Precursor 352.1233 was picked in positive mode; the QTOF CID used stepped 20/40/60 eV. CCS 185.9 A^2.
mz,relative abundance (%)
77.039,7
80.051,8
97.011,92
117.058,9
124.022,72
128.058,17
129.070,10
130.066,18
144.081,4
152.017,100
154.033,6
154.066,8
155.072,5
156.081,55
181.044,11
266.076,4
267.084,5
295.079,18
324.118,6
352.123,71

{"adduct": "[M+H]+", "formula": "C18H17N5OS", "fragments": "181.044 C8H9N2OS+; 154.033 C7H8NOS+; 152.017 C7H6NOS+; 124.022 C6H6NS+; 77.039 C6H5+", "groups": "amide, benzene ring, thiazole", "smiles": "O=C(c1scnc1C1CC1)N1CCc2c(nnn2-c2ccccc2)C1"}
